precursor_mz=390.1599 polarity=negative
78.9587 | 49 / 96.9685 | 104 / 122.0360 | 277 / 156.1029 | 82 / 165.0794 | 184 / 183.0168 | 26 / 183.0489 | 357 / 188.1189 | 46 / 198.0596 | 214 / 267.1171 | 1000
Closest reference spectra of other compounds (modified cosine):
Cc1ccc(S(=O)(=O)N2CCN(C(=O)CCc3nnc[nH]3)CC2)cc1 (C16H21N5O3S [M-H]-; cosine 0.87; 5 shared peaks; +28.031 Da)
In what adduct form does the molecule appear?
[M-H]-
Candidate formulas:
C10H29N7O5S2 (0.0 ppm), C18H25N5O3S (-1.6 ppm), C13H28F2N3O6P (-3.1 ppm), C18H30FNO3S2 (+5.3 ppm); 100 CHNOPSFCl formulas within 10 ppm
Write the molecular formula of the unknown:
C18H25N5O3S
Major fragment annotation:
267.1171 C13H19N2O2S-, 198.0596 C9H12NO2S-, 183.0489 C9H11O2S-, 165.0794 C7H9N4O-, 122.0360 C5H4N3O-
Translate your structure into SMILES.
CCCc1ccc(S(=O)(=O)N2CCN(C(=O)CCc3nnc[nH]3)CC2)cc1
What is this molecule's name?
1-[4-(4-propylbenzenesulfonyl)piperazin-1-yl]-3-(4H-1,2,4-triazol-3-yl)propan-1-one
Instrument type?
Bruker timsTOF Pro 2
Collision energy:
40 eV
CCS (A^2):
198.0
